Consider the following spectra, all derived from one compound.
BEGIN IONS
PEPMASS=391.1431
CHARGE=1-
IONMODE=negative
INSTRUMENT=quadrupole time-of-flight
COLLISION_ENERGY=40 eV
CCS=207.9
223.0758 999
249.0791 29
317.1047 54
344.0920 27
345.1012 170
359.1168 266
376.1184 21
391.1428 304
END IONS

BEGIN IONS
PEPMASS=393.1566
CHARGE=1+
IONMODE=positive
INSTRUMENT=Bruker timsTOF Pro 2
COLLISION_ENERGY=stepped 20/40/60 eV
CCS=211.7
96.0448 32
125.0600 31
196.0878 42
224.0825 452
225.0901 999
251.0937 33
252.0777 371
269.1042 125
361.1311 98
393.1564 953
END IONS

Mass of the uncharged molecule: 392.1504 from 391.1431 as [M-H]-; 392.1493 from 393.1566 as [M+H]+.
Q: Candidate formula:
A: C21H20N4O4
Q: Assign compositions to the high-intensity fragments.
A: from the [M-H]- precursor, 359.1168 C20H15N4O3-; 345.1012 C19H13N4O3-; 317.1047 C18H13N4O2-
Q: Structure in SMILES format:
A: COCC(NC(=O)c1cccc(-c2c[nH]c3nc(=O)n(C)c-3c2)c1)c1ccco1
Q: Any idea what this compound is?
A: N-[1-(furan-2-yl)-2-methoxyethyl]-3-{1-methyl-2-oxo-1H,2H,4H-imidazo[4,5-b]pyridin-6-yl}benzamide
